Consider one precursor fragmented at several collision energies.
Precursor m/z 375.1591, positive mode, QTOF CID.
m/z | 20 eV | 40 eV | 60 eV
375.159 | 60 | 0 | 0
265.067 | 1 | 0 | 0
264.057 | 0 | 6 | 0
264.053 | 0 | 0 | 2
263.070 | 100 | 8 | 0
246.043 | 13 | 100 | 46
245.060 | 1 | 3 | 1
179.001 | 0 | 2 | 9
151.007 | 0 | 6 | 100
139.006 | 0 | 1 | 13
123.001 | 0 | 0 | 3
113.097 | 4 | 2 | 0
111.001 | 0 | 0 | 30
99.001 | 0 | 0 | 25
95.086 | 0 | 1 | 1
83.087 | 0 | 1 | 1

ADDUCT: [M+H]+
FRAGMENTS: 263.070 C12H12ClN4O+, 246.043 C12H9ClN3O+, 111.001 C6H4Cl+
FORMULA: C19H23ClN4O2
SMILES: CCCC1(NC(=O)c2nc(C3CC3)n(-c3ccccc3Cl)n2)CCOC1
NAME: 1-(2-chlorophenyl)-5-cyclopropyl-N-(3-propyloxolan-3-yl)-1H-1,2,4-triazole-3-carboxamide
